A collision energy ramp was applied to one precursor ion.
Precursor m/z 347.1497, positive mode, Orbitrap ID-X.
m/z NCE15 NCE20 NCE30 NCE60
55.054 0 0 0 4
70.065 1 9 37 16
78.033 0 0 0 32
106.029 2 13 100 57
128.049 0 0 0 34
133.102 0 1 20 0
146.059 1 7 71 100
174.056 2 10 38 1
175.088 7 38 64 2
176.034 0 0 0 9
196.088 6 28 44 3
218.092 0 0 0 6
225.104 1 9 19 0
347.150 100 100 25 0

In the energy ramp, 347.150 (C20H19N4O2+) starts as the base peak and 146.059 (C9H8NO+) ends as it.
{"adduct": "[M+H]+", "fragments": "225.104 C14H13N2O+, 196.088 C12H10N3+, 175.088 C10H11N2O+, 146.059 C9H8NO+, 128.049 C9H6N+, 106.029 C6H4NO+, 78.033 C5H4N+, 70.065 C4H8N+", "formula": "C20H18N4O2", "smiles": "c12ccccc1ccc(C(=O)NC1CCN(C(=O)c3ccncc3)C1)n2"}
